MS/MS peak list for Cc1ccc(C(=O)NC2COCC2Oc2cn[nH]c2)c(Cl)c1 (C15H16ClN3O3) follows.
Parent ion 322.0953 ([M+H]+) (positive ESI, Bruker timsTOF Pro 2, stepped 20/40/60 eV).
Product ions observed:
idx,m/z (Th),I(rel),Annotation
1,89.0393,6,C7H5+
2,99.0003,4,
3,125.0160,27,C7H6Cl+
4,153.0107,100,C8H6ClO+
5,222.0689,4,C12H13ClNO+
6,322.0958,13,C15H17ClN3O3+
